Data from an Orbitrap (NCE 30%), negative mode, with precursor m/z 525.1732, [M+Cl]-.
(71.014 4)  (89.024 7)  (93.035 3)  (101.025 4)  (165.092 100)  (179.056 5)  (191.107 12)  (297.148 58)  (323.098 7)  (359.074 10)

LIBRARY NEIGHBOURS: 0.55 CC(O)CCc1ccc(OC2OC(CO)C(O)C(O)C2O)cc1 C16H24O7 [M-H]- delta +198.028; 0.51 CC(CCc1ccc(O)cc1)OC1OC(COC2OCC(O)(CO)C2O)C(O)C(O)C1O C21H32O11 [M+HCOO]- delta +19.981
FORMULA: C22H34O12
FRAGMENTS: 323.098 C12H19O10-, 191.107 C12H15O2-, 179.056 C6H11O6-, 165.092 C10H13O2-, 89.024 C3H5O3-
CLASS: Organic oxygen compounds > Organooxygen compounds > Carbohydrates and carbohydrate conjugates
NP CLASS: Terpenoids; Monoterpenoids
NAME: jasminoside R
SMILES: OC1C(OCC2OC(OC(=O)C3=C(C)C=CCC3(C)C)C(O)C(O)C2O)OC(CO)C(O)C1O
REPORTED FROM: Gardenia jasminoides
